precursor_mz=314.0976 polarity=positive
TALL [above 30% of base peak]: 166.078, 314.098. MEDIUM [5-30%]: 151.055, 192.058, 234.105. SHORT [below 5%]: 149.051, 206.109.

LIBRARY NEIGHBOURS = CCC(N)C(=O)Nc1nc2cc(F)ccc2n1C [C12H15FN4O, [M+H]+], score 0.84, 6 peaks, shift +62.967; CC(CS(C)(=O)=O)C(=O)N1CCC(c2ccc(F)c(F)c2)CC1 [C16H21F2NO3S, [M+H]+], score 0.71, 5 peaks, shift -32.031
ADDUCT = [M+H]+
FORMULA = C13H16FN3O3S
FRAGMENTS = 234.105 C12H13FN3O+; 192.058 C9H7FN3O+; 166.078 C8H9FN3+
NAME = N-(5-fluoro-1-methyl-1H-1,3-benzodiazol-2-yl)-3-methanesulfonyl-2-methylpropanamide
SMILES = CC(CS(C)(=O)=O)C(=O)Nc1nc2cc(F)ccc2n1C
INSTRUMENT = Bruker timsTOF Pro 2
COLLISION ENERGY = stepped 20/40/60 eV
CCS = 165.1
